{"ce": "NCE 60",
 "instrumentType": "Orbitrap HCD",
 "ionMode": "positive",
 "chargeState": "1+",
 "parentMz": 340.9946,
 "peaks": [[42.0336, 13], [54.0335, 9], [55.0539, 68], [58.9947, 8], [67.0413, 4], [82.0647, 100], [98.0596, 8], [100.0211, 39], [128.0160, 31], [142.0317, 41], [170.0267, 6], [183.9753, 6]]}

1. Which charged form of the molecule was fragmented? [M+H]+
2. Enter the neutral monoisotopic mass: 339.9881
3. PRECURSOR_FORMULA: C13H14BrN2O2S+
4. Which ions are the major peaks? 142.0317 C6H8NOS+; 128.0160 C5H6NOS+; 100.0211 C4H6NS+
5. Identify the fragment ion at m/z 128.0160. C5H6NOS+
6. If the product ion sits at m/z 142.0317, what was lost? C7H6BrNO
7. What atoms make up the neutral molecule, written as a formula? C13H13BrN2O2S
8. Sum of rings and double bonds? 8
9. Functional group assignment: amide, thioether, benzene ring, aryl bromide
10. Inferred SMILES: Cc1nc(SCC(=O)Nc2ccccc2Br)oc1C
